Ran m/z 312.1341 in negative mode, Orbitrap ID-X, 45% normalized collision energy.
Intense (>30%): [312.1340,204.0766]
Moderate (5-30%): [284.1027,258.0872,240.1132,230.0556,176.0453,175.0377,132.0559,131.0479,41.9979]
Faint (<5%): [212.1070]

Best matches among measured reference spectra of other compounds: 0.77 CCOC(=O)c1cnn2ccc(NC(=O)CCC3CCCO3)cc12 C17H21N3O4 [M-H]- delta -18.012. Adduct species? [M-H]-. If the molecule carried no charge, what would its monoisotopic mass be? 313.1426. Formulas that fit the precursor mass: C10H16FN9O2 (+0.9 ppm), C11H24ClN3O5 (+3.0 ppm), C17H19N3O3 (-4.0 ppm); 18 CHNOPSFCl formulas within 5 ppm. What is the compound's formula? C17H19N3O3. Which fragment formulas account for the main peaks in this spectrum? 284.1027 C15H14N3O3-, 240.1132 C14H14N3O-, 230.0556 C11H8N3O3-, 204.0766 C10H10N3O2-, 176.0453 C8H6N3O2-, 132.0559 C7H6N3-, 131.0479 C7H5N3-, 41.9979 CNO-. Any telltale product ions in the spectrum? 41.9979 = cyanate. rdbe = 10. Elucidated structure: c1(NC(=O)C2CC=CCC2)ccn2ncc(C(=O)OCC)c2c1.
